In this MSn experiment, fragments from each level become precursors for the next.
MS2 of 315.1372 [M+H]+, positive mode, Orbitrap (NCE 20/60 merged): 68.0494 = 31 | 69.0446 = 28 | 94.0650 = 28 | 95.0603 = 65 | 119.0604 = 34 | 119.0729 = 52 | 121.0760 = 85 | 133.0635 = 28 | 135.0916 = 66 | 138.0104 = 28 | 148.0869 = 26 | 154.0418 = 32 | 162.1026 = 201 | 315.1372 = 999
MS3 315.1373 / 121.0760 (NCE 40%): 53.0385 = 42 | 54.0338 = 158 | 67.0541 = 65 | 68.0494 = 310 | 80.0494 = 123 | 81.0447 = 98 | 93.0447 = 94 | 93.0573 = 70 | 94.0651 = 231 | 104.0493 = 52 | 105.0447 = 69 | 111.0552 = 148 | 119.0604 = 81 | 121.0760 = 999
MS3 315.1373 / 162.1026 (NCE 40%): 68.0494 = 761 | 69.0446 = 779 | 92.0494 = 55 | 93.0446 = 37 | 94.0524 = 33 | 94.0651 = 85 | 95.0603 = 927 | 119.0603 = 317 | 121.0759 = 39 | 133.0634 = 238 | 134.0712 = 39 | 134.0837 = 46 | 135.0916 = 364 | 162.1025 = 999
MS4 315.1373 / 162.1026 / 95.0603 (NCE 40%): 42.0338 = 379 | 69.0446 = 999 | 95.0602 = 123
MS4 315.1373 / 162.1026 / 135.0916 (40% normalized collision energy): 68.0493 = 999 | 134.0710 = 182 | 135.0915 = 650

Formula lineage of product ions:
C17H20ClN4+, minus C10H11ClN2 gives C7H9N2+
C17H20ClN4+, minus C8H8ClN gives C9H12N3+, minus CHN gives C8H11N2+
Question: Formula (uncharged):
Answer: C17H19ClN4
Question: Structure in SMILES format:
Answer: Clc1ccc(N2CCN(c3ccnc(C4CC4)n3)CC2)cc1
